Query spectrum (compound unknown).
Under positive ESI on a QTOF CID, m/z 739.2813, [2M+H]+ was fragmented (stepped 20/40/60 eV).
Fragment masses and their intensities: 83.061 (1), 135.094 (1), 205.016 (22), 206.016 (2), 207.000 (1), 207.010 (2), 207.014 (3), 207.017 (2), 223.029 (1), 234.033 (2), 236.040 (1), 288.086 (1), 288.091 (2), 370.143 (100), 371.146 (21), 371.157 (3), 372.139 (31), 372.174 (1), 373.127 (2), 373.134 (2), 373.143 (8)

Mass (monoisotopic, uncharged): 369.1356. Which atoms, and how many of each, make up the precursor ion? C38H41Cl2N10O2+. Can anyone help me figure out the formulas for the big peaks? 370.143 C19H21ClN5O+; 205.016 C10H6ClN2O+. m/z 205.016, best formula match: C10H6ClN2O+. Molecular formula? C19H20ClN5O. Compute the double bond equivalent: 12. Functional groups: amide, benzene ring, piperidine, pyrazole, aryl chloride. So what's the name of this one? 1-[1-(2-chlorophenyl)-1H-pyrazole-3-carbonyl]-4-(3-methyl-1H-pyrazol-4-yl)piperidine. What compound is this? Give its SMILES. Cc1n[nH]cc1C1CCN(C(=O)c2ccn(-c3ccccc3Cl)n2)CC1.
